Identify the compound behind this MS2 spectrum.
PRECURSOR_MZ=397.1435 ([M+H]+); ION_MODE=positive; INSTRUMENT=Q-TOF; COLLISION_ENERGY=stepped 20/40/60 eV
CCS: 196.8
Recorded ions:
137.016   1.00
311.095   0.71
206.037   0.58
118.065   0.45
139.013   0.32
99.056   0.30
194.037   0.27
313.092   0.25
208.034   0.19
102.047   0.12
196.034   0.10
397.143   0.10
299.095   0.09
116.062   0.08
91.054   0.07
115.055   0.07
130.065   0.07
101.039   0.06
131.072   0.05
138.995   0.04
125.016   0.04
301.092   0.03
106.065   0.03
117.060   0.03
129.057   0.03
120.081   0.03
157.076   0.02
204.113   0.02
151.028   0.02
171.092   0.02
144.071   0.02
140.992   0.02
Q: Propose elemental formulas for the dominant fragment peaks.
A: 311.095 C18H16ClN2O+; 206.037 C11H9ClNO+; 118.065 C8H8N+
Q: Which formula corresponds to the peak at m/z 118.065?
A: C8H8N+
Q: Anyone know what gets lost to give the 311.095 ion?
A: C3H6N2O
Q: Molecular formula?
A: C21H21ClN4O2
Q: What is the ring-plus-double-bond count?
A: 13
Q: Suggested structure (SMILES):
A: Cc1nc(CNc2ccccc2CN2CCNC2=O)oc1-c1ccc(Cl)cc1
